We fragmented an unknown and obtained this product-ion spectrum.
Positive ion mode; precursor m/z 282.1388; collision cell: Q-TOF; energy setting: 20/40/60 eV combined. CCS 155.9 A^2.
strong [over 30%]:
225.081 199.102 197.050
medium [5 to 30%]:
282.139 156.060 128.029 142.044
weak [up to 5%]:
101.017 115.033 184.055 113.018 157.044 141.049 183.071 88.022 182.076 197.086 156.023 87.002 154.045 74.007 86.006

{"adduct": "[M+H]+", "fragments": "225.081 C9H13N4OS+, 199.102 C8H15N4S+, 197.050 C7H9N4OS+, 156.060 C6H10N3S+, 142.044 C5H8N3S+, 128.029 C4H6N3S+, 113.018 C4H5N2S+, 101.017 C3H5N2S+", "formula": "C12H19N5OS", "rdbe": "6", "groups": "aniline nitrogen, urea", "smiles": "Cc1nsc(N2CCCN(C(=O)NC3CC3)CC2)n1"}
